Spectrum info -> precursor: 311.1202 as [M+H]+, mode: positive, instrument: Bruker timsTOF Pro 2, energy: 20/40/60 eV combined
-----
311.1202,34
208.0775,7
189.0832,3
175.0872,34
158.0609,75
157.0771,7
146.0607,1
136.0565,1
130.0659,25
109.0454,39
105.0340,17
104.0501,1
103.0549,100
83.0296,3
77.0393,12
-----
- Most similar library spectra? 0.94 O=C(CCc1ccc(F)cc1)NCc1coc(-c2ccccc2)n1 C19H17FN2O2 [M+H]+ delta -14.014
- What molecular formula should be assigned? C18H15FN2O2
- Key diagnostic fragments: 109.0454 = fluorobenzyl
- What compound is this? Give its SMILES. O=C(Cc1ccccc1F)NCc1coc(-c2ccccc2)n1
